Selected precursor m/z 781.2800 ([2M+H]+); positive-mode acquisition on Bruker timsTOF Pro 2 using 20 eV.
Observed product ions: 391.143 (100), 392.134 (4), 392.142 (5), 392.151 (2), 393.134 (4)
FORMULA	C18H22N4O4S
PRECURSOR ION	C36H45N8O8S2+
